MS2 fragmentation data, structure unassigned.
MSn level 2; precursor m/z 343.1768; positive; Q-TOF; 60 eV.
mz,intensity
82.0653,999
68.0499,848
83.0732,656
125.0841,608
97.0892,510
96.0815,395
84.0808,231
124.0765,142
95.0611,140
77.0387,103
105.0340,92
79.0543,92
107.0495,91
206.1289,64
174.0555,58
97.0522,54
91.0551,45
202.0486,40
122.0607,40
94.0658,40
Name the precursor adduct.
[M+H]+
Formula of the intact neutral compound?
C18H22N4O3
Translate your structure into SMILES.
Cc1cnn(CC2CCCN2C(=O)COc2cccc(C(N)=O)c2)c1
